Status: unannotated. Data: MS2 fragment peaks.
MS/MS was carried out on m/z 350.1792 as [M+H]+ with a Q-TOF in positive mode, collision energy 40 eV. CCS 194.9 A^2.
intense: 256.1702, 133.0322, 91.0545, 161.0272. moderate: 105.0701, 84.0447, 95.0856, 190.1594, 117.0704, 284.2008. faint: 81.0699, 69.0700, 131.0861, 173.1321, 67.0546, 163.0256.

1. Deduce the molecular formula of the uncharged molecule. C19H27NO3S
2. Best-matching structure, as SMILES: c1ccc(C2CCC(CNC(=O)CC3CCS(=O)(=O)C3)CC2)cc1
